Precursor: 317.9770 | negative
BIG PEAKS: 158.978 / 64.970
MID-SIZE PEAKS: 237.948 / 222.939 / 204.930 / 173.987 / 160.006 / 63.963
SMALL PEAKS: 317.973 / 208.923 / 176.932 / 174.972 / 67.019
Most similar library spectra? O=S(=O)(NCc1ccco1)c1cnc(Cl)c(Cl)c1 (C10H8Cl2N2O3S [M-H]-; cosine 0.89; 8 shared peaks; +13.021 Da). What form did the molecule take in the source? [M-H]-. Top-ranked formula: C12H11Cl2NO3S. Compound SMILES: Clc1cc(C)c(S(=O)(=O)NCc2ccco2)cc1Cl. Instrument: Bruker timsTOF Pro 2. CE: 40 eV. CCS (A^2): 164.1.
